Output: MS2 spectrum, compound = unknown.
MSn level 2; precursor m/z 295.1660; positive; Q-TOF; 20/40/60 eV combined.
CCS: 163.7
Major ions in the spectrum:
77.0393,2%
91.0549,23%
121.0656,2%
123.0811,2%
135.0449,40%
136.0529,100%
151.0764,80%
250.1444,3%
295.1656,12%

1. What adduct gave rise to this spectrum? [M+H]+
2. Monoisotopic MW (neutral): 294.1580
3. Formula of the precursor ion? C15H23N2O4+
4. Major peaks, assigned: 151.0764 C9H11O2+; 136.0529 C8H8O2+; 135.0449 C8H7O2+
5. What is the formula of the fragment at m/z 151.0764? C9H11O2+
6. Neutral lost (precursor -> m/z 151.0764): C6H12N2O2
7. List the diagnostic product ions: 91.0549 = benzyl/tropylium, 77.0393 = phenyl
8. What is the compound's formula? C15H22N2O4
9. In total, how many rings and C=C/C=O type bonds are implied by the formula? 6
10. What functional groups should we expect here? amide; methoxy; tertiary amine; benzene ring; morpholine
11. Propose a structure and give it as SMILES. COc1cccc(CN2CCOC(C)C2C(N)=O)c1OC
12. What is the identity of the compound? (2R,3S)-4-[(2,3-dimethoxyphenyl)methyl]-2-methylmorpholine-3-carboxamide
